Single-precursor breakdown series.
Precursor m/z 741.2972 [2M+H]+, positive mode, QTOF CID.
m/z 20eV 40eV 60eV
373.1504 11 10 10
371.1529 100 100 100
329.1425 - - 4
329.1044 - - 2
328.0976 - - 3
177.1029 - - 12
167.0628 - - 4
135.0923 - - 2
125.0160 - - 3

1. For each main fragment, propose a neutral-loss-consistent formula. 371.1529 C21H24ClN2O2+; 177.1029 C10H13N2O+
2. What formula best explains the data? C21H23ClN2O2
3. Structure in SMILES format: C1CN(C(C)=O)c2ccc(NC(=O)C(c3ccc(Cl)cc3)C(C)C)cc21
